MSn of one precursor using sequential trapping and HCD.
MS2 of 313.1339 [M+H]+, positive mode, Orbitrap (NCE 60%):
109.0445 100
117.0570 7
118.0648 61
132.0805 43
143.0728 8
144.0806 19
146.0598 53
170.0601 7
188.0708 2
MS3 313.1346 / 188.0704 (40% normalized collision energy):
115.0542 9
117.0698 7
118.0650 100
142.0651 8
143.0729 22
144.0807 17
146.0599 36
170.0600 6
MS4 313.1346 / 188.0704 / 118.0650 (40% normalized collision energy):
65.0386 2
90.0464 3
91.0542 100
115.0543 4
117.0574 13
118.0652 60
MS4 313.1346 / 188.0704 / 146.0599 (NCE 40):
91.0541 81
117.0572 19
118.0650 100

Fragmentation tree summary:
C18H18FN2O2+, minus C7H8FN gives C11H10NO2+, minus C3H2O2 gives C8H8N+
C18H18FN2O2+, minus C7H8FN gives C11H10NO2+, minus C2H2O gives C9H8NO+
Q: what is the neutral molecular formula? C18H17FN2O2
Which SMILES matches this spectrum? OC(=O)C(Cc1c[nH]c2ccccc12)NCc1ccccc1F
State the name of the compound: N-(2-fluorobenzyl)tryptophan
